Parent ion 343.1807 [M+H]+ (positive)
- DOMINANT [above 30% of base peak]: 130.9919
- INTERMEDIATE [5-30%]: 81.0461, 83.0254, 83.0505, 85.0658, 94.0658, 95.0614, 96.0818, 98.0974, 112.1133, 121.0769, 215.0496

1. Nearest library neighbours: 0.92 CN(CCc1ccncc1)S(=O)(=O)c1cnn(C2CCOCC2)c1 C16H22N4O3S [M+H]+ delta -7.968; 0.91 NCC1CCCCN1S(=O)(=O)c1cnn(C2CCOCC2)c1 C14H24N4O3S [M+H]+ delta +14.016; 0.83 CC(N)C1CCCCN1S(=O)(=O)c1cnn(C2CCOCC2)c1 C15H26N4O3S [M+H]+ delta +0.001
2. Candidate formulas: C15H26N4O3S (+2.5 ppm), C19H28ClFO2 (-8.1 ppm), C15H23FN4O4 (+9.0 ppm); 44 CHNOPSFCl formulas within 10 ppm
3. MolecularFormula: C15H26N4O3S
4. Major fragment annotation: 130.9919 C3H3N2O2S+, 121.0769 C7H9N2+, 98.0974 C6H12N+
5. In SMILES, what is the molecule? CC1CCCN(S(=O)(=O)c2cnn(C3CCOCC3)c2)C1CN
6. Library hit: 1-(3-methyl-1-{[1-(oxan-4-yl)-1H-pyrazol-4-yl]sulfonyl}piperidin-2-yl)methanamine
7. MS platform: Bruker timsTOF Pro 2
8. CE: 60 eV
9. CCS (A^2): 188.2
